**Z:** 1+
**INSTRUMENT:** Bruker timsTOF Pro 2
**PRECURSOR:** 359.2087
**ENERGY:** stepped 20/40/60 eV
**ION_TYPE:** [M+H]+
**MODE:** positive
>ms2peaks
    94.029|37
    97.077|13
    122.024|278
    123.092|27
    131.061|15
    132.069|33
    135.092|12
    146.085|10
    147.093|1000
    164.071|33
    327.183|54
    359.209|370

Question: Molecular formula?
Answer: C19H26N4O3
Question: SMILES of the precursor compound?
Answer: COC1CC(c2nc(C)c(C)[nH]2)N(C(=O)c2ccc(OC(C)C)nc2)C1
Question: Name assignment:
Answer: 5-[(2S,4R)-2-(4,5-dimethyl-1H-imidazol-2-yl)-4-methoxypyrrolidine-1-carbonyl]-2-(propan-2-yloxy)pyridine
